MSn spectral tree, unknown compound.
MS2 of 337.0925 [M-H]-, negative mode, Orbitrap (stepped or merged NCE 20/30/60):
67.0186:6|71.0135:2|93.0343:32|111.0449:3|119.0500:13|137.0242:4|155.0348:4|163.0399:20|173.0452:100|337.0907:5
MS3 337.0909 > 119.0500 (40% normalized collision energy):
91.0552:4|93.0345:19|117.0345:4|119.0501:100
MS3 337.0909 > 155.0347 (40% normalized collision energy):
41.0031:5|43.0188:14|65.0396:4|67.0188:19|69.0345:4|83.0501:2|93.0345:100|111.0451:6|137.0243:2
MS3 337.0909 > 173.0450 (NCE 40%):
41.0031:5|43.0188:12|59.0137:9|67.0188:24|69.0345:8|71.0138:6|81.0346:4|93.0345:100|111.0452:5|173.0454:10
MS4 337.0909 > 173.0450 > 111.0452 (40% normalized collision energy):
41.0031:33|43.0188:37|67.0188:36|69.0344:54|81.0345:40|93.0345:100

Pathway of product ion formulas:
C16H17O8- -(C8H10O7)-> C8H7O-
C16H17O8- -(C9H10O4)-> C7H7O4-
C16H17O8- -(C9H8O3)-> C7H9O5- -(CH2O3)-> C6H7O2-
formula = C16H18O8
class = Organic oxygen compounds > Organooxygen compounds > Alcohols and polyols
name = 4-p-Coumaroylquinic acid
smiles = O=C(C=Cc1ccc(O)cc1)OC1C(O)CC(O)(C(=O)O)CC1O
reported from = Malus pumila, Malus domestica, Vaccinium corymbosum
